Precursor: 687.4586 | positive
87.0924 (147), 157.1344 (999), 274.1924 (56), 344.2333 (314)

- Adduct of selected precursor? [2M+H]+
- Monoisotopic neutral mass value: 343.2260
- Determine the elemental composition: C20H29N3O2
- Tentative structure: CC(C)C(=O)N1CCN(C(=O)NC2CC(C)(c3ccccc3)C2)CC1
- Instrument: Bruker timsTOF Pro 2
- Collision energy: 40 eV
- CCS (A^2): 274.1
